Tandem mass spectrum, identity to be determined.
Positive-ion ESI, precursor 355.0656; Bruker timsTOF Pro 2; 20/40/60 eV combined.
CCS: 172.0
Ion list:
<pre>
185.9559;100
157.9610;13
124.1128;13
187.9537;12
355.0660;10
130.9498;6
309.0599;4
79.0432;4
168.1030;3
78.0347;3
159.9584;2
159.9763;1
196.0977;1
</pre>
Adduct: [M+H]+
Formula: C15H19BrN2O3
Name: 1-(4-bromo-1-methyl-1H-pyrrole-2-carbonyl)-octahydro-1H-indole-2-carboxylic acid
Smiles: Cn1cc(Br)cc1C(=O)N1C(C(=O)O)CC2CCCCC21
